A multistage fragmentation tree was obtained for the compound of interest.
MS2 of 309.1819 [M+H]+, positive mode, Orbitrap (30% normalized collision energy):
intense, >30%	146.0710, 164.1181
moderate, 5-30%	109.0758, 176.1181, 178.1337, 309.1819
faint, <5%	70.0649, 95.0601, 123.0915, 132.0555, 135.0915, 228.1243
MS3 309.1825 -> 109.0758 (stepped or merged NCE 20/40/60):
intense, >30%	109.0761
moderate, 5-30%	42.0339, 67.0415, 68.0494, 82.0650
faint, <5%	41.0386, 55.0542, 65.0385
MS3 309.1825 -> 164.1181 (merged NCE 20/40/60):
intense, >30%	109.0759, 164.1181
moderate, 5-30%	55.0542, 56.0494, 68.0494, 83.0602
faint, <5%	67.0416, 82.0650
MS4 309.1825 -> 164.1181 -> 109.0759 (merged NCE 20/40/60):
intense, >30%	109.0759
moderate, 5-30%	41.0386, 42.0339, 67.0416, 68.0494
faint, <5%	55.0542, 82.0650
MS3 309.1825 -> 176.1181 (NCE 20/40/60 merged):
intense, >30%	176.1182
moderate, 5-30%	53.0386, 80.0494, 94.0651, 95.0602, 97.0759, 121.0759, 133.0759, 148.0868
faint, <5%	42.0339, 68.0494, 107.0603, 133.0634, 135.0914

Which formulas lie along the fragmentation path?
C17H21N6+ -(C11H12N4)-> C6H9N2+
C17H21N6+ -(C8H7N3)-> C9H14N3+ -(C3H5N)-> C6H9N2+
C17H21N6+ -(C7H7N3)-> C10H14N3+
formula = C17H20N6
smiles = c1ncc(C2CCN(Cc3ccnc4nccnc34)CC2)n1C
